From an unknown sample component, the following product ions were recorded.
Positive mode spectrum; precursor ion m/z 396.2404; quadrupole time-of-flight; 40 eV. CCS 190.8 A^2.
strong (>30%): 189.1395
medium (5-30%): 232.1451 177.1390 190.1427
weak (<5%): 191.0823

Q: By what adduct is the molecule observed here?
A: [M+H]+
Q: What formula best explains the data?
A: C22H29N5O2
Q: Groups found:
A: aniline nitrogen, urea, pyridine, pyrrolidine
Q: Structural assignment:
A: O=C(NCc1ccc(N2CCCCCC2)nc1)N1CCC(Oc2cccnc2)C1
